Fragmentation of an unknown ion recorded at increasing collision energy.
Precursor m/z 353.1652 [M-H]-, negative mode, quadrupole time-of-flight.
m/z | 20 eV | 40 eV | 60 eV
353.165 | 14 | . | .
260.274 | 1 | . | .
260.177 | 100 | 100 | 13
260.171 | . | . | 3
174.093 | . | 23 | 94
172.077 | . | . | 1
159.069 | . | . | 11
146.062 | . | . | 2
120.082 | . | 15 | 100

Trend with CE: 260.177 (C15H22N3O-) dominant early, 120.082 (C8H10N-) dominant late.
Question: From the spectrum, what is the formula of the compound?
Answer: C16H26N4O3S
Question: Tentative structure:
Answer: CCc1ccc(NC(=O)C(C)N2CCN(S(=O)(=O)NC)CC2)cc1
